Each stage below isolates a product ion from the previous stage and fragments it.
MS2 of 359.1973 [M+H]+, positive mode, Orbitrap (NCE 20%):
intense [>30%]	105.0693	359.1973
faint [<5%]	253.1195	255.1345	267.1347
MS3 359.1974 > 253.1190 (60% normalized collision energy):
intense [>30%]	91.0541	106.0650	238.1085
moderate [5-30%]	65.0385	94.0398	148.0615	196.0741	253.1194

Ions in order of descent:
C21H23N6+ -(C8H10)-> C13H13N6+
Question: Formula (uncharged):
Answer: C21H22N6
Question: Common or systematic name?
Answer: 1-methyl-N~6~-(4-methylbenzyl)-N~4~-(4-methylphenyl)-1H-pyrazolo(3,4-d)pyrimidine-4,6-diamine
Question: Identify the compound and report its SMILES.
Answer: Cc1ccc(CNc2nc(Nc3ccc(C)cc3)c3cnn(C)c3n2)cc1
